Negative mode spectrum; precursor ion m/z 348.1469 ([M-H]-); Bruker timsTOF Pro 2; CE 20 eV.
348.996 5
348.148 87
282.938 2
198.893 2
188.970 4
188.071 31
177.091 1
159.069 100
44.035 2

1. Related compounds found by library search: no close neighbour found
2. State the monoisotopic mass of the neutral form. 349.1539
3. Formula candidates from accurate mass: C19H19N5O2 (+0.9 ppm), C16H20FN5O3 (-2.4 ppm), C14H19F4N5O (+4.6 ppm); 54 CHNOPSFCl formulas within 10 ppm
4. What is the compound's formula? C19H19N5O2
5. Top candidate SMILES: Cc1cccc(C(=O)NC(C)C(=O)Nc2ccc(-c3nnc[nH]3)cc2)c1
6. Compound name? 2-[(3-methylphenyl)formamido]-N-[4-(4H-1,2,4-triazol-3-yl)phenyl]propanamide
